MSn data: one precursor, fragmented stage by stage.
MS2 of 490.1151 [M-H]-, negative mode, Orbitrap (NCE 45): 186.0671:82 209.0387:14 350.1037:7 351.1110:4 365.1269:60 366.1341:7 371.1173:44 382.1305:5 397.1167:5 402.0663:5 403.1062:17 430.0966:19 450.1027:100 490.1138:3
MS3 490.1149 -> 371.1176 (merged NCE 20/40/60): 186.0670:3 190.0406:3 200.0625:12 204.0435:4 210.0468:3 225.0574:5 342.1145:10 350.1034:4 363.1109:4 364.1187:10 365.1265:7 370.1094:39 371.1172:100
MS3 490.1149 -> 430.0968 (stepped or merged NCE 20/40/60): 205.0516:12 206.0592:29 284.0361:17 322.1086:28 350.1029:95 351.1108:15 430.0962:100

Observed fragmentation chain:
C22H19F3N5O3S- -(F3H3)-> C22H16N5O3S-
{"formula": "C22H20F3N5O3S", "class": "Organoheterocyclic compounds > Quinolines and derivatives > Quinolones and derivatives", "smiles": "CS(=O)(=O)c1cccc(CNc2nc(Nc3ccc4c(c3)CCC(=O)N4)ncc2C(F)(F)F)c1"}
